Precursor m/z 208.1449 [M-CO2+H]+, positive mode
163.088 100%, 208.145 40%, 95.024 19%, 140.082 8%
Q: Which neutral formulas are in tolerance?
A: C12H17N3O3 (+1.8 ppm), C10H19F2N3S (+2.7 ppm), C9H18FN3O4 (-2.7 ppm), C12H17F4N (-9.0 ppm); 9 CHNOPSFCl formulas within 10 ppm
Q: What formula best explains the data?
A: C12H17N3O3
Q: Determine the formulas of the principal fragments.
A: 163.088 C9H11N2O+, 140.082 C6H10N3O+, 95.024 C4H3N2O+
Q: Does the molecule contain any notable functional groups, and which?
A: carboxylic acid; amide; pyrazole
Q: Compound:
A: (2S)-2-[(1-cyclopentyl-1H-pyrazol-3-yl)formamido]propanoic acid
Q: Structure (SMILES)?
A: CC(NC(=O)c1ccn(C2CCCC2)n1)C(=O)O
Q: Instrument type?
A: Bruker timsTOF Pro 2
Q: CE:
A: 20 eV
Q: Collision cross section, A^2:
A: 145.4
